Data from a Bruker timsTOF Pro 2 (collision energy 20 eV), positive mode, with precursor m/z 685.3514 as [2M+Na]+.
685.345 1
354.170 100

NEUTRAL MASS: 331.1808
FORMULA: C17H22FN5O
PRECURSOR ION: C34H44F2N10NaO2+
